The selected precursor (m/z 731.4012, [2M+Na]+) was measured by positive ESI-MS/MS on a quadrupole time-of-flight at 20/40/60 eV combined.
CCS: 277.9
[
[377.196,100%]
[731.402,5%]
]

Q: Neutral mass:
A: 354.2056
Q: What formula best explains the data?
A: C20H26N4O2
